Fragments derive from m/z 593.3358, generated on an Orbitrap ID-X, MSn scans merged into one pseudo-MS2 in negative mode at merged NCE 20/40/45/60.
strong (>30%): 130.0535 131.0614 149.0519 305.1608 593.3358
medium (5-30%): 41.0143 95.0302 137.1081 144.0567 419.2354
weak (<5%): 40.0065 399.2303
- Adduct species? [M-H]-
- Identify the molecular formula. C31H43FN8O3
- Assign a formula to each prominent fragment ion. 419.2354 C24H28FN6-; 399.2303 C24H27N6-; 137.1081 C8H13N2-; 131.0614 C8H7N2-; 95.0302 C6H4F-
- Report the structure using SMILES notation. NCCOCCOCCNC(=O)Cc1ccc(Nc2nc(NCc3ccc(F)cc3)nc(NCC3CCCCC3)n2)cc1
- Name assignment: AP-III-a4
